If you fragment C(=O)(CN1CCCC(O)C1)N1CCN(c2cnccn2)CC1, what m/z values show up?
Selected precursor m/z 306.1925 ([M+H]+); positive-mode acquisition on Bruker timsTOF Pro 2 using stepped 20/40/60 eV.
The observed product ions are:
30-100% | 114.092 [C6H12NO+], 306.193 [C15H24N5O2+]
5-30% | 84.081 [C5H10N+], 96.081 [C6H10N+]
0-5% | 288.183 [C15H22N5O+]
Ion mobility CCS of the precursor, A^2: 177.2
